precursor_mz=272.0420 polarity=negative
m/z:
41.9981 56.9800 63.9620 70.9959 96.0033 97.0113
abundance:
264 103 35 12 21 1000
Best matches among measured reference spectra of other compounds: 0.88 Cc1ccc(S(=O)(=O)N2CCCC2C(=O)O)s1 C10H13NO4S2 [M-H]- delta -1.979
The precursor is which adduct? [M-H]-
Neutral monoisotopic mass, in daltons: 273.0493
Give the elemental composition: C11H15NO3S2
Annotate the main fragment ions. 97.0113 C5H5S-, 56.9800 C2HS-, 41.9981 CNO-
Do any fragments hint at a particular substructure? 41.9981 = cyanate
Enter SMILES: CCC1(S(=O)(=O)NC(=O)c2ccc(C)s2)CC1
Which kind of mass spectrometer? Orbitrap ID-X
Energy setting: NCE 60
